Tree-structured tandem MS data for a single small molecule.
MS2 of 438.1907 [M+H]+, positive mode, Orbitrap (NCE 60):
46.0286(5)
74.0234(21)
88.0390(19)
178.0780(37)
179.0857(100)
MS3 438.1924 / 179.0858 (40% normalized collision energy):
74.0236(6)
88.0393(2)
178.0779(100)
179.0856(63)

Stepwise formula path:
C25H28NO6+, minus C11H17NO6 gives C14H11+
- Which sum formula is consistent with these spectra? C25H27NO6
- Report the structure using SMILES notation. O=C(CC(NC(=O)OCC1c2ccccc2-c2ccccc21)C(=O)O)OC1CCCCC1
- Which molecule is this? Fmoc-Asp(OcHex)-OH
